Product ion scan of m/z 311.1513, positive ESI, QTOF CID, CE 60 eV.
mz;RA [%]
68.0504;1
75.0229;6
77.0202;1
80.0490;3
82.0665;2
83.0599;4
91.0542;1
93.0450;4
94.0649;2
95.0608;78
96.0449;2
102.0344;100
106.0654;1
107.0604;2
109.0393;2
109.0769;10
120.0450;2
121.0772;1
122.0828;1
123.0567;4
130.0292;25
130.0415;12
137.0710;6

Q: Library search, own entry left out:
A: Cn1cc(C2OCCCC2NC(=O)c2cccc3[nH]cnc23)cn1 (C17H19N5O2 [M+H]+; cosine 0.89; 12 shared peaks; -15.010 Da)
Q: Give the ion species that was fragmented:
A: [M+H]+
Q: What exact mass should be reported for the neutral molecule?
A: 310.1430
Q: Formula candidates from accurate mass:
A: C12H21F3N4S (+0.4 ppm), C9H20ClFN8O (+2.5 ppm), C17H18N4O2 (+3.4 ppm), C9H23ClN8S (-4.7 ppm), C14H24F2O3S (+8.4 ppm); 32 CHNOPSFCl formulas within 10 ppm
Q: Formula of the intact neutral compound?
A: C17H18N4O2
Q: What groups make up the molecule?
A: amide, nitrile, benzene ring, pyrazole
Q: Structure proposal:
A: Cn1cc(C2OCCCC2NC(=O)c2ccc(C#N)cc2)cn1
Q: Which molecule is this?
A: 4-cyano-N-[(2R,3S)-2-(1-methyl-1H-pyrazol-4-yl)oxan-3-yl]benzamide
